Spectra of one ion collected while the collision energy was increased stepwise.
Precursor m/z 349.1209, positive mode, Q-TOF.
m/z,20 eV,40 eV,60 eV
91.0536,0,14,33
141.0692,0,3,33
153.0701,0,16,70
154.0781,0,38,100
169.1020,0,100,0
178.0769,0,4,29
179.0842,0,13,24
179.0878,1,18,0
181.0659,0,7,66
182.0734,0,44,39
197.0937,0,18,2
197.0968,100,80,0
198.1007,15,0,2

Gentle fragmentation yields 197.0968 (C14H13O+) as the main ion, while stronger fragmentation makes 154.0781 (C12H10+) the main ion.
1. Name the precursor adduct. [M+H]+
2. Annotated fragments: 197.0968 C14H13O+, 182.0734 C13H10O+, 181.0659 C13H9O+, 169.1020 C13H13+, 154.0781 C12H10+, 153.0701 C12H9+, 91.0536 C7H7+
3. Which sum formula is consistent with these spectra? C17H20N2O4S
4. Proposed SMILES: Cc1ccccc1Oc1ccccc1CNC(=O)CNS(C)(=O)=O
